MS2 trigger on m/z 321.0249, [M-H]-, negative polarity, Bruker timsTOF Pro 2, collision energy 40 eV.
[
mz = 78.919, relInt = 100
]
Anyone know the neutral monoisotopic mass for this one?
322.0317
Neutral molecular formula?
C14H15BrN2O2
Which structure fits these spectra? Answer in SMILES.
O=C(NC1C2COCC21)c1cc(Br)cnc1C1CC1
